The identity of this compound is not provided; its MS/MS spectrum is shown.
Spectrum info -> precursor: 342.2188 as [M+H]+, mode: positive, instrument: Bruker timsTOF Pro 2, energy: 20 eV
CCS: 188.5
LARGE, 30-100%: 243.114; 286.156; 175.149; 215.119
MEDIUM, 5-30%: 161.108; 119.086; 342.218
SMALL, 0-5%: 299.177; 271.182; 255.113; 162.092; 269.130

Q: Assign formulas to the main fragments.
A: 286.156 C16H20N3O2+; 243.114 C14H15N2O2+; 175.149 C13H19+
Q: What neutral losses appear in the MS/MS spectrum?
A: C4H8 (butene) to 286.156
Q: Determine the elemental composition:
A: C20H27N3O2
Q: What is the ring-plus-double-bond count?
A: 9
Q: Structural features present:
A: lactam; benzene ring
Q: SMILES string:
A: Cc1cc(C(C)(C)C)cc(C)c1Cc1noc(C2CC(=O)N(C)C2)n1
Q: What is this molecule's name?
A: 4-{3-[(4-tert-butyl-2,6-dimethylphenyl)methyl]-1,2,4-oxadiazol-5-yl}-1-methylpyrrolidin-2-one
